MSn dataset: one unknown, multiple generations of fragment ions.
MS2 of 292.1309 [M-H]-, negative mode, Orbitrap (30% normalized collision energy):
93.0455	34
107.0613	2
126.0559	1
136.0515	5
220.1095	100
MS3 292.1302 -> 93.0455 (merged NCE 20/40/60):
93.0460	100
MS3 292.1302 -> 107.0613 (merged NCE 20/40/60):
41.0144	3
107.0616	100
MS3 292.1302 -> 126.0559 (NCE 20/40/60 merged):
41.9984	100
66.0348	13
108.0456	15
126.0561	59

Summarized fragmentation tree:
C14H18N3O4- -(C9H13NO4)-> C5H5N2-
C14H18N3O4- -(C8H10N2O2)-> C6H8NO2-
1. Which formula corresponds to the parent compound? C14H19N3O4
2. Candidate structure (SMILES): Cc1cc(C(=O)N(CCC(=O)O)CC2CCCO2)ncn1
